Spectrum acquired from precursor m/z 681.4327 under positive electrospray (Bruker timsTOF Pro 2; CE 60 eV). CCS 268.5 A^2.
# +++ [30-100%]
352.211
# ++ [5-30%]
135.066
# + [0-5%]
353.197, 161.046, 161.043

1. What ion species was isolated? [2M+Na]+
2. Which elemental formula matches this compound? C18H27N5O
3. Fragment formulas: 352.211 C18H27N5NaO+
4. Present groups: urea; benzene ring
5. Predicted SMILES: c1nc(CNC(=O)NC(c2ccc(C(C)C)cc2)C(C)C)nn1C
